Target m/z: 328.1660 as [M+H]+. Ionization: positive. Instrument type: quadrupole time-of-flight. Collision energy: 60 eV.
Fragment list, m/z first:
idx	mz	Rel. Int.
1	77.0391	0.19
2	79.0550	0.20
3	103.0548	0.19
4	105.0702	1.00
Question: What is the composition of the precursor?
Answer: C18H22N3O3+
Question: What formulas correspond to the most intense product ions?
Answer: 105.0702 C8H9+; 103.0548 C8H7+; 79.0550 C6H7+; 77.0391 C6H5+
Question: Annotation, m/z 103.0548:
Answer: C8H7+
Question: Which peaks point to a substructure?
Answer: 77.0391 = phenyl
Question: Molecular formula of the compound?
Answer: C18H21N3O3
Question: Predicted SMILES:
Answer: Cc1ccc(CN2C(=O)CCC2C(=O)NCc2cc(C)on2)cc1
